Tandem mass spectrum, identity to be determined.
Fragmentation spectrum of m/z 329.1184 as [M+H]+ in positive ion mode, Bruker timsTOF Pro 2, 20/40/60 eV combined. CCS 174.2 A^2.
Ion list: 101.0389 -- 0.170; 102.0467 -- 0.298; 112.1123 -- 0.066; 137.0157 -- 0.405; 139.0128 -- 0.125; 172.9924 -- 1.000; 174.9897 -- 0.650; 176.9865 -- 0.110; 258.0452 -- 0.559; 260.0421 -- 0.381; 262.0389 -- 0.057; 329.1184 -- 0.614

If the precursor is [M+H]+, then M = 329.1184 - 1.0073 = 328.1111 Da.
Accurate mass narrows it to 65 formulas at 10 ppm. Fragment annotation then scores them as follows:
C10H19F2N4O4P -0.2 ppm, 64%
C16H22Cl2N2O +0.6 ppm, 65%
C15H22ClN2O2P +1.2 ppm, 65%
C9H15F3N6O4 +1.3 ppm, 61%
C15H16N6OS +1.5 ppm, 58%
Equal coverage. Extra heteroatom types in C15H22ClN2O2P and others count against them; C16H22Cl2N2O stands (+0.6 ppm, RDBE 6).
Observed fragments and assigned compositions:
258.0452 C12H14Cl2NO+, loss of pyrrolidine (C4H9N)
172.9924 C8H7Cl2+, loss of C8H16N2O
137.0157 C8H6Cl+, loss of C8H17ClN2O
112.1123 C7H14N+, loss of C9H9Cl2NO
102.0467 C8H6+, loss of C8H17Cl2N2O
101.0389 C8H5+, loss of C8H18Cl2N2O
Parts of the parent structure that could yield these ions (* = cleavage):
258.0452 *C(C)CNC(=O)C(C)c1c(Cl)cccc1Cl
172.9924 *C(C)c1c(Cl)cccc1Cl
112.1123 *CC(C)N1CCCC1
Compound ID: 2-(2,6-dichlorophenyl)-N-[2-(pyrrolidin-1-yl)propyl]propanamide; molecular formula C16H22Cl2N2O; SMILES C1CCCN1C(C)CNC(=O)C(C)c1c(Cl)cccc1Cl
Remember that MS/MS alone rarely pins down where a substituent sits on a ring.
